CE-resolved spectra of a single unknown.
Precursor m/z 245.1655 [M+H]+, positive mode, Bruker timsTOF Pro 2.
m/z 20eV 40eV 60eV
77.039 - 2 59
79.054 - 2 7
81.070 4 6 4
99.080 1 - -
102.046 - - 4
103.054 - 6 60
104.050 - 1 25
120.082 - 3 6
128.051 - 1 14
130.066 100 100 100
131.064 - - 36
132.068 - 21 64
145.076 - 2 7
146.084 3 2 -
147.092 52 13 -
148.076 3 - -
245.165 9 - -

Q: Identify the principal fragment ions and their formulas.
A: 147.092 C9H11N2+, 132.068 C8H8N2+, 130.066 C9H8N+, 128.051 C9H6N+, 77.039 C6H5+
Q: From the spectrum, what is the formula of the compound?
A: C15H20N2O
Q: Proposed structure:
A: Cc1[nH]c2ccccc2c1NC(=O)CCC(C)C
Q: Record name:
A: 4-methyl-N-(2-methyl-1H-indol-3-yl)pentanamide
